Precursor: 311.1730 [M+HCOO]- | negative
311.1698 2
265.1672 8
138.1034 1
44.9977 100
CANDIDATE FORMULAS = C13H22N4O2 (+2.0 ppm), C11H27N2O3P (-4.3 ppm), C12H27ClN2O2 (-4.9 ppm); 4 CHNOPSFCl formulas within 5 ppm
FORMULA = C13H22N4O2
FRAGMENTS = 265.1672 C13H21N4O2-
GROUPS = urea, pyrazole
SMILES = CC(C)Cn1cc(NC(=O)NC2(C)CCOC2)cn1
NAME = 1-(3-methyloxolan-3-yl)-3-[1-(2-methylpropyl)-1H-pyrazol-4-yl]urea
INSTRUMENT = Orbitrap ID-X
COLLISION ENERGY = NCE 20
